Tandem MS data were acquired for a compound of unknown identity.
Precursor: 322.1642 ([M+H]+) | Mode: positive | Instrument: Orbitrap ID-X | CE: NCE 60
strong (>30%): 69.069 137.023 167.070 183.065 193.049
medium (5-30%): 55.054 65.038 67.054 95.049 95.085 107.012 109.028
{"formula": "C17H23NO5", "groups": "amide, methoxy, benzene ring", "smiles": "COc1cc(C(=O)NC2CCOC(C)(C)C2)cc2c1OCCO2"}
